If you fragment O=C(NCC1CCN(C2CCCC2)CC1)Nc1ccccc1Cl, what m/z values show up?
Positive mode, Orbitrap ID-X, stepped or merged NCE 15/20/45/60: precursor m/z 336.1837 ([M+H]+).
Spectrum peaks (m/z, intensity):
{"m_z": [44.050, 56.050, 69.070, 81.070, 96.081, 98.096, 128.026, 141.102, 166.159, 183.185, 209.165, 336.184],
 "rel": [3, 2, 10, 3, 3, 72, 7, 23, 9, 4, 6, 100]}
